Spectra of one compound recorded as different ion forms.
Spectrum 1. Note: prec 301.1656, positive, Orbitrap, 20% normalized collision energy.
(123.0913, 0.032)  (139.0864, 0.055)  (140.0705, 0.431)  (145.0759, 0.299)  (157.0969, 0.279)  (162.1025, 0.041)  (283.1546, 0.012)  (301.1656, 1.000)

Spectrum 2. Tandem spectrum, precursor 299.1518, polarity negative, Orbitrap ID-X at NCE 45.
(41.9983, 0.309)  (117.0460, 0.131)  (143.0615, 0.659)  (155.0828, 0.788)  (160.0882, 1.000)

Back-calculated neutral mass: 300.1583 from 301.1656 as [M+H]+; 300.1591 from 299.1518 as [M-H]-.
{"formula": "C16H20N4O2", "fragments": "from the [M+H]+ precursor, 162.1025 C9H12N3+; 157.0969 C7H13N2O2+; 145.0759 C9H9N2+; 140.0705 C7H10NO2+; 139.0864 C7H11N2O+", "smiles": "CC(NC(=O)C1CCN(C)C(=O)C1)c1nc2ccccc2[nH]1", "name": "N-[(1S)-1-(1H-1,3-benzodiazol-2-yl)ethyl]-1-methyl-2-oxopiperidine-4-carboxamide"}
